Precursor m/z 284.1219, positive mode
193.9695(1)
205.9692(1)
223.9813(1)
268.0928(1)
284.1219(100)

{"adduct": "[M]+", "formula": "C16H18N3S+", "precursor_ion": "C16H18N3S+", "instrument": "Orbitrap ID-X", "collision_energy": "NCE 20"}
